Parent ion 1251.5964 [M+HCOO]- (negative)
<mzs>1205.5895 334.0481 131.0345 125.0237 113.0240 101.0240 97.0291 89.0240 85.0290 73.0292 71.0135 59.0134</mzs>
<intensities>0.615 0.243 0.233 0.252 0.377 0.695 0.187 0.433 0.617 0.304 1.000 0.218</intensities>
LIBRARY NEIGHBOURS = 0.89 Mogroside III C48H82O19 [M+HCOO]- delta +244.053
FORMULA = C58H94O26
FRAGMENTS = 101.0240 C4H5O3-, 85.0290 C4H5O2-, 71.0135 C3H3O2-
NAME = Jujuboside A
SMILES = CC(C)=CC1CC(C)(O)C2C3CCC4C5(C)CCC(OC6OCC(O)C(OC7OC(COC8OC(CO)C(O)C(O)C8O)C(O)C(O)C7OC7OCC(O)C(O)C7O)C6OC6OC(C)C(O)C(O)C6O)C(C)(C)C5CCC4(C)C34COC2(C4)O1
REPORTED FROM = Ziziphus jujuba, Ziziphus spina-christi, Ziziphus lotus
INSTRUMENT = Orbitrap ID-X
COLLISION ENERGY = merged NCE 15/20/60
